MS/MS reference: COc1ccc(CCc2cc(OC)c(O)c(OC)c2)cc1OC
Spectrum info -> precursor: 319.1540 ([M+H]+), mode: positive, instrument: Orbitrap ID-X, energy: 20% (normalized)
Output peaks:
150.0674; 3 = C9H10O2+
151.0751; 11 = C9H11O2+
165.0908; 100 = C10H13O2+
167.0702; 2 = C9H11O3+
181.0857; 69 = C10H13O3+
319.1530; 3 = C18H23O5+
